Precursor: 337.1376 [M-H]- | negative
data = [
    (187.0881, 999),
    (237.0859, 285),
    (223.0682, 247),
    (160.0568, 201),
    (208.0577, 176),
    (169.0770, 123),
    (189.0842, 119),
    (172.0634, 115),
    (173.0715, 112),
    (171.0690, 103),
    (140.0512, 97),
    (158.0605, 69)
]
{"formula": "C17H20F2N2O3", "precursor_ion": "C17H19F2N2O3-", "fragments": "237.0859 C12H11F2N2O-; 223.0682 C14H8FN2-; 208.0577 C11H8F2NO-; 187.0881 C11H11N2O-; 173.0715 C10H9N2O-; 172.0634 C10H8N2O-; 169.0770 C11H9N2-; 160.0568 C10H7FN-", "smiles": "Cc1cc(NCC2(O)CCOCC2)c2cc(OC(F)F)ccc2n1", "instrument": "Bruker timsTOF Pro 2", "collision_energy": "40 eV", "ccs": "180.3"}
